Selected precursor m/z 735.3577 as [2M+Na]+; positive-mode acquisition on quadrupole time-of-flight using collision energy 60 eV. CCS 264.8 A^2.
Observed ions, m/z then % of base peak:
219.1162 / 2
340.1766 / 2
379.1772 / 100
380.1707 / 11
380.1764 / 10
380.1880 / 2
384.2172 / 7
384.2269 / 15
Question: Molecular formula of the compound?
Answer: C19H24N4O3
Question: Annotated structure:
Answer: COc1cc(OC)cc(N2CCC(N(C)c3nc(C)cc(C)n3)C2=O)c1
